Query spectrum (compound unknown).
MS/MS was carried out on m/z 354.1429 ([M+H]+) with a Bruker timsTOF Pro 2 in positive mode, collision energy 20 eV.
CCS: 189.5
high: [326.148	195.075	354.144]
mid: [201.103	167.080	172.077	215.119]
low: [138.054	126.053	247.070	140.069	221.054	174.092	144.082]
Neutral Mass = 353.1351
Fragments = 326.148 C16H19F3N3O+; 195.075 C7H10F3N2O+; 167.080 C6H10F3N2+
Formula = C17H18F3N3O2
Name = 4-{[3-(4-methylphenyl)-1,2-oxazol-5-yl]methyl}-1-(2,2,2-trifluoroethyl)piperazin-2-one
Smiles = Cc1ccc(-c2cc(CN3CCN(CC(F)(F)F)C(=O)C3)on2)cc1
